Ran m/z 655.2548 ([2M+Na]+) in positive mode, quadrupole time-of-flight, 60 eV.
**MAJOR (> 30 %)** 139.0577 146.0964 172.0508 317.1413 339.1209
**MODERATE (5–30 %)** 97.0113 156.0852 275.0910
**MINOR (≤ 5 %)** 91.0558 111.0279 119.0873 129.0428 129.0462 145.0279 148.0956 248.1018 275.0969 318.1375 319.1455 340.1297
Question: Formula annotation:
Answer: C19H16N4O
Question: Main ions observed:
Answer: 339.1209 C19H16N4NaO+
Question: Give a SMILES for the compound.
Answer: CC(C)c1ccc(-c2nn3cnc4ccccc4c3nc2=O)cc1
